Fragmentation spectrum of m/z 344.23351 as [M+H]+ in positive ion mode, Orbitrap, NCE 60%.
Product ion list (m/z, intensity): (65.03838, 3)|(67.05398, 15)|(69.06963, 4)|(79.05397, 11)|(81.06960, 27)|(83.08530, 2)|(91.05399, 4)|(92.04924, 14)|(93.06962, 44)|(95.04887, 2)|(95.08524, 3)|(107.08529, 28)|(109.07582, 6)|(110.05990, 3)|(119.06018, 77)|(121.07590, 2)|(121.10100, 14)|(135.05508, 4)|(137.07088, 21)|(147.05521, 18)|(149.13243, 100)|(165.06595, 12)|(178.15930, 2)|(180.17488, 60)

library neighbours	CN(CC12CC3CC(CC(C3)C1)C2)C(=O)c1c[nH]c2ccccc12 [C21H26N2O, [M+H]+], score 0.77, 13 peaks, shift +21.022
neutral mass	343.2260
formula	C20H29N3O2
fragments	180.17488 C12H22N+, 149.13243 C11H17+, 119.06018 C7H7N2+
smiles	C1C2CC3CC1CC(CN(C)C(=O)c1cn[nH]c1C1CCOC1)(C2)C3
